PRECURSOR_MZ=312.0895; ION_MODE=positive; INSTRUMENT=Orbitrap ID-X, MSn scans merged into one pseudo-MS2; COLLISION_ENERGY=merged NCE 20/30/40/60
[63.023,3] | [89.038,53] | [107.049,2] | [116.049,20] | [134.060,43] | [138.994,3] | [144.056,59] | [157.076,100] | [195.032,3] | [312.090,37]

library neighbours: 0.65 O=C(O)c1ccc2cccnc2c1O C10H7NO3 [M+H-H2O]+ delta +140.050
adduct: [M+H]+
formula: C17H14ClN3O
precursor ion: C17H15ClN3O+
rdbe: 12
smiles: CC(=NNC(=O)c1ccc(Cl)cc1)c1ccc2[nH]ccc2c1
